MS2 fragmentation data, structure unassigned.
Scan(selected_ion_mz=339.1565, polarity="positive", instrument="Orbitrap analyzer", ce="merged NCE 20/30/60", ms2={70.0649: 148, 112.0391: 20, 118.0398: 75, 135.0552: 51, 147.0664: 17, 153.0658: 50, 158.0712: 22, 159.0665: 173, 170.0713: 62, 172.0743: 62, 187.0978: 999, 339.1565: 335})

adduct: [M+H]+
neutral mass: 338.1491
precursor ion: C17H19N6O2+
fragments: 187.0978 C10H11N4+, 159.0665 C8H7N4+, 70.0649 C4H8N+
diagnostic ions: 70.0649 = pyrrolinium (proline/pyrrolidine immonium)
formula: C17H18N6O2
rdbe: 12
groups: amide; aniline nitrogen; pyridine; pyrrolidine; pyrimidine
smiles: CNC(=O)c1cc(OC2CCN(c3ncnc4[nH]ccc34)C2)ccn1
